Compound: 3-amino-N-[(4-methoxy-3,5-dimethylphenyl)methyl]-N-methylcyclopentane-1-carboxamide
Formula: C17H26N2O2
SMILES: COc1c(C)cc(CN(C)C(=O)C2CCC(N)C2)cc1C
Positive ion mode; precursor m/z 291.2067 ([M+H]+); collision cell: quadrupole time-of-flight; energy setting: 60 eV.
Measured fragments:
**abundant (30-100%)** 91.055 [C7H7+], 105.070 [C8H9+], 106.078 [C8H10+], 134.073 [C9H10O+], 149.097 [C10H13O+]
**less abundant (5-30%)** 77.039 [C6H5+], 79.055 [C6H7+], 103.055 [C8H7+], 115.055 [C9H7+], 119.087 [C9H11+], 133.066 [C9H9O+]
**low abundance (0-5%)** 119.050 [C8H7O+]
